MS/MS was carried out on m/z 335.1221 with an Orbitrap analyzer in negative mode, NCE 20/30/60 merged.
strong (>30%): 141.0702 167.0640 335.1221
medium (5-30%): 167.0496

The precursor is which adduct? [M-H]-
Monoisotopic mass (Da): 336.1296
Which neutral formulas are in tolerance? C10H24ClF2N4O2P (+0.1 ppm), C20H20N2OS (-0.8 ppm), C9H20ClF3N6O2 (+1.6 ppm), C13H22F5O2P (+4.8 ppm); 30 CHNOPSFCl formulas within 5 ppm
What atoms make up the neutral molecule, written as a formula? C20H20N2OS
Annotate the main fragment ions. 167.0640 C8H11N2S-; 167.0496 C12H7O-; 141.0702 C11H9-
Connectivity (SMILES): CC1CCc2nc(NC(=O)Cc3cccc4ccccc34)sc2C1
